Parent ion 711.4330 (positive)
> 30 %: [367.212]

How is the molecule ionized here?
[2M+Na]+
Write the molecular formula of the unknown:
C19H28N4O2
Assign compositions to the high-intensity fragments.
367.212 C19H28N4NaO2+
Which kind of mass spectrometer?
Bruker timsTOF Pro 2
Which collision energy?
40 eV
Collision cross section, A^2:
259.4
